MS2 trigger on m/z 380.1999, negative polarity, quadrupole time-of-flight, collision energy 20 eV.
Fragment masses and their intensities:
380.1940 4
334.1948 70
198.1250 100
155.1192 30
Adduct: [M+HCOO]-
Formula: C18H26FN3O2
Precursor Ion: C19H27FN3O4-
Fragments: 334.1948 C18H25FN3O2-; 198.1250 C9H16N3O2-; 155.1192 C8H15N2O-
Groups: amide; urea; benzene ring; aryl fluoride
Smiles: CC(Cc1ccccc1F)NC(=O)NCCNC(=O)C1CCCC1
